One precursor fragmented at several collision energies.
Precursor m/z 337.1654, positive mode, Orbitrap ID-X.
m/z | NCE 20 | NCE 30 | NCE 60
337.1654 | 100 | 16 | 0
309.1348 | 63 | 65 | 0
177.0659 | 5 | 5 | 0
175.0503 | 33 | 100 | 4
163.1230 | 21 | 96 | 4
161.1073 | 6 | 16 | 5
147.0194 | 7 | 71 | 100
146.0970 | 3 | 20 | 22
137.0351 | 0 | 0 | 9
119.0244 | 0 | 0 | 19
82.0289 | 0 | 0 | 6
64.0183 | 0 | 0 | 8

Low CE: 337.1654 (C19H21N4O2+) most intense. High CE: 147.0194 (C7H3N2O2+) most intense.
Q: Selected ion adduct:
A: [M+H]+
Q: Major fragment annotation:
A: 309.1348 C17H17N4O2+; 175.0503 C9H7N2O2+; 163.1230 C10H15N2+; 161.1073 C10H13N2+; 147.0194 C7H3N2O2+; 146.0970 C10H12N+; 119.0244 C6H3N2O+
Q: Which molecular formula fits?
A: C19H20N4O2
Q: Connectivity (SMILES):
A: CCc1noc2ncc(C(=O)N3CCC(c4ccccn4)CC3)cc12
